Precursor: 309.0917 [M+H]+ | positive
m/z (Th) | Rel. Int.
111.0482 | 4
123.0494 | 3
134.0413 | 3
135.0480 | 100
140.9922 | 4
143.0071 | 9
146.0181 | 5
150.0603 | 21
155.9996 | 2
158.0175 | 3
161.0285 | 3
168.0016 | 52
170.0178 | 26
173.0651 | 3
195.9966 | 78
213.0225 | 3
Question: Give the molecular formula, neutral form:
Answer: C14H14ClFN4O
Question: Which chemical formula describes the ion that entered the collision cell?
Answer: C14H15ClFN4O+
Question: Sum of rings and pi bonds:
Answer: 9
Question: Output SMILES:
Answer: CC1(NC(=O)c2cn(-c3cccc(Cl)c3F)nn2)CCC1
Question: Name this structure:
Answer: 1-(3-chloro-2-fluorophenyl)-N-(1-methylcyclobutyl)-1H-1,2,3-triazole-4-carboxamide
Question: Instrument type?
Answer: Bruker timsTOF Pro 2
Question: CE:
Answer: 40 eV
Question: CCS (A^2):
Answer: 250.7
